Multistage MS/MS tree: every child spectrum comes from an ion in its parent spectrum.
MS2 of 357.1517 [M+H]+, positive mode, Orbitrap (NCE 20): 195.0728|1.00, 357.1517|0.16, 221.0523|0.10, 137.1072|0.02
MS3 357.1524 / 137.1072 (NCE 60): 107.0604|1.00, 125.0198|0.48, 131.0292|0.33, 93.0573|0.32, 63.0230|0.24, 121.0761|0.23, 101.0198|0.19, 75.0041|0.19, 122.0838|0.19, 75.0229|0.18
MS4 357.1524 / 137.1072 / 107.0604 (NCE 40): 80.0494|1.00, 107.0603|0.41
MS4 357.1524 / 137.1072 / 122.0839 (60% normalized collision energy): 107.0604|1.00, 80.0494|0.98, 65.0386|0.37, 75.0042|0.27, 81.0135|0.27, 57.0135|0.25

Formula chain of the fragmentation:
C19H19F2N4O+, minus C11H6F2N2O gives C8H13N2+, minus C2H6 gives C6H7N2+
C19H19F2N4O+, minus C11H6F2N2O gives C8H13N2+, minus CH3 gives C7H10N2+
FORMULA: C19H18F2N4O
SMILES: C(=O)(Nc1ccc(N(C)C)cc1)Nc1cc(C)nc2c(F)cc(F)cc12
